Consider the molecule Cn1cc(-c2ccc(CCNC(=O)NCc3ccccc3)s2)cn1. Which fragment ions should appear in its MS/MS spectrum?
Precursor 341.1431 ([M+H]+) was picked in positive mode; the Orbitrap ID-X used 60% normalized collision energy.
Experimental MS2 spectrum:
42.034 | 4
91.054 | 23
97.010 | 4
117.057 | 6
120.068 | 2
123.026 | 5
131.073 | 7
145.076 | 4
146.084 | 2
149.029 | 8
150.037 | 11
157.076 | 3
158.084 | 10
164.053 | 10
176.040 | 5
178.056 | 2
179.064 | 5
191.064 | 100
